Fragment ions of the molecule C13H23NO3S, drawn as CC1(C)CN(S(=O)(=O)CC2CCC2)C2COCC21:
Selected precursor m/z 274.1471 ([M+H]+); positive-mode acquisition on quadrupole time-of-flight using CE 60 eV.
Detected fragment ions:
(77.039, 28) [C6H5+] (79.055, 96) [C6H7+] (81.058, 28) [C5H7N+] (81.071, 56) [C6H9+] (82.066, 51) [C5H8N+] (91.055, 75) [C7H7+] (93.071, 38) [C7H9+] (94.065, 87) [C6H8N+] (95.073, 30) [C6H9N+] (95.086, 46) [C7H11+] (96.081, 84) [C6H10N+] (100.022, 27) [C4H6NS+] (105.070, 27) [C8H9+] (108.081, 72) [C7H10N+] (109.089, 29) [C7H11N+] (110.097, 100) [C7H12N+] (111.081, 34) [C7H11O+] (112.112, 26) [C7H14N+] (114.039, 27) [C5H8NS+] (124.113, 41) [C8H14N+]
